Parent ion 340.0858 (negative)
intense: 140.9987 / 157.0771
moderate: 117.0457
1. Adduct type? [M-H]-
2. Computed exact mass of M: 341.0931
3. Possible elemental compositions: C18H16ClN3O2 (-0.1 ppm), C17H16N3O3P (+0.4 ppm), C15H19NO6S (-0.7 ppm), C13H17Cl2N7 (+2.4 ppm), C10H13FN9O2P (+5.0 ppm); 37 CHNOPSFCl formulas within 5 ppm
4. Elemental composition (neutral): C18H16ClN3O2
5. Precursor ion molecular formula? C18H15ClN3O2-
6. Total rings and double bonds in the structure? 12
7. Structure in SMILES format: COc1ccc(Cl)cc1NC(=O)Nc1cc(C)nc2ccccc12
8. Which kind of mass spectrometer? Orbitrap ID-X
9. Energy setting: 60% (normalized)
